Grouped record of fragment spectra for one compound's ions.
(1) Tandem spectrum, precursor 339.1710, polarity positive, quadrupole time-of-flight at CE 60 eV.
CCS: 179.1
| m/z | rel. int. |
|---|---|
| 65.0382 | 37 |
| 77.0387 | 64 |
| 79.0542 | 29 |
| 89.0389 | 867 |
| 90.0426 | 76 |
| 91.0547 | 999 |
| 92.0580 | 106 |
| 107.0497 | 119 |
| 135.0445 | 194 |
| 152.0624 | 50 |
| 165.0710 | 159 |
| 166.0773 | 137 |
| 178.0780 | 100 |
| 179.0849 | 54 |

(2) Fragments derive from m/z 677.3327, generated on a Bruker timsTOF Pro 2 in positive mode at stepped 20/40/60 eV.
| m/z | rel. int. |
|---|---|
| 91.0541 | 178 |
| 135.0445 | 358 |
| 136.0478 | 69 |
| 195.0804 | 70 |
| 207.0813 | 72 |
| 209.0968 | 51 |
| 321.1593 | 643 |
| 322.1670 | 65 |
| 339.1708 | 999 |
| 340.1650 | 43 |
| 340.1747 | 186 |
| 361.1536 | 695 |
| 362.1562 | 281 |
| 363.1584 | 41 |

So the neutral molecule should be 338.1637 from 339.1710 as [M+H]+, 338.1627 from 677.3327 as [2M+H]+.
Formula	C20H22N2O3
Fragments	from the [M+H]+ precursor, 135.0445 C8H7O2+, 107.0497 C7H7O+, 91.0547 C7H7+, 89.0389 C7H5+, 77.0387 C6H5+
Smiles	O=C(NCC1CC(=O)N(Cc2ccccc2)C1)c1cccc(CO)c1
